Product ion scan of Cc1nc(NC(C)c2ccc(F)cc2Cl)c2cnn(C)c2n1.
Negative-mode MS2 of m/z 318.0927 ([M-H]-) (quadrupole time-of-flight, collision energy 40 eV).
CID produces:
121.0514; 2
146.0485; 5
147.0659; 3
158.0473; 5
161.0831; 60
162.0782; 8
172.0626; 5
188.0934; 100
275.0506; 2
